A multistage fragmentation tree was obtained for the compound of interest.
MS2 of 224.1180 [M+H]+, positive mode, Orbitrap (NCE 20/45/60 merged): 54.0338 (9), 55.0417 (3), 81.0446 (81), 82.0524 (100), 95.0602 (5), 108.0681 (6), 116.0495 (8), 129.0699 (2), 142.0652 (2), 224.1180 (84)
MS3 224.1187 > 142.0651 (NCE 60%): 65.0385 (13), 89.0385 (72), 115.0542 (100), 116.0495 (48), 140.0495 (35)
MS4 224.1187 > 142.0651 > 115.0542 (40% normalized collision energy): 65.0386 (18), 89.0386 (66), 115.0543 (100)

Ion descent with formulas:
C14H14N3+ -(C4H6N2)-> C10H8N+ -(CHN)-> C9H7+
formula: C14H13N3
smiles: c1cc(C2CCCc3cncn32)ccc1C#N
name: Fadrozole
